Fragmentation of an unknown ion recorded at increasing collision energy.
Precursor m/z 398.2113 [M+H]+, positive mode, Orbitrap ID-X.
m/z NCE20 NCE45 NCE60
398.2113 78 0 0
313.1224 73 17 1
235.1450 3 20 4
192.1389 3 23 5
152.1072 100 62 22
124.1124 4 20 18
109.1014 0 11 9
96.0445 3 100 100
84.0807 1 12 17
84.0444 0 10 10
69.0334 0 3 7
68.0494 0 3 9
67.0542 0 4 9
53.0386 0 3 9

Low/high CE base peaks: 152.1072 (C9H14NO+) / 96.0445 (C5H6NO+).
Formula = C19H31N3O4S
Class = N-acylpyrrolidines
Smiles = CC(C)C1C(=O)N(S(C)(=O)=O)C2CCN(C(=O)C=CCN3CCCCC3)C12
